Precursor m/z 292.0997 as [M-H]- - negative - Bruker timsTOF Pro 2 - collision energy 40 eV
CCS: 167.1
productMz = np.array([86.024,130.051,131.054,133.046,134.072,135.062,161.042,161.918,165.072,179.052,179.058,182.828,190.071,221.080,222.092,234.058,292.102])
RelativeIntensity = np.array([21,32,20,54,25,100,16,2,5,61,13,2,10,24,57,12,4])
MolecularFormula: C15H16FNO4
Ring/double-bond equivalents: 8
Substructures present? carboxylic acid, amide, benzene ring, morpholine, aryl fluoride
Give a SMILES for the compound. O=C(O)C1CN(C(=O)C2CC2c2ccc(F)cc2)CCO1
